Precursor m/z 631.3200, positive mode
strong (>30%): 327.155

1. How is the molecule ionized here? [2M+Na]+
2. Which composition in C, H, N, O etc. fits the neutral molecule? C14H20N6O2
3. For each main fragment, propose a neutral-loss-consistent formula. 327.155 C14H20N6NaO2+
4. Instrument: Bruker timsTOF Pro 2
5. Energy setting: 20 eV
6. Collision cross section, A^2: 238.4
